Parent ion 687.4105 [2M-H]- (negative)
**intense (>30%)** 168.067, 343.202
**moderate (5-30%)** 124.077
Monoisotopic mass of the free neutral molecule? 344.2100. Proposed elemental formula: C20H28N2O3. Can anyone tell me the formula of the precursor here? C40H55N4O6-. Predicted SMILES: CCc1ccc(C2CCN(C(=O)NC3CCC(C(=O)O)CC3)C2)cc1. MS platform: Bruker timsTOF Pro 2. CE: 60 eV. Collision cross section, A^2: 275.7.
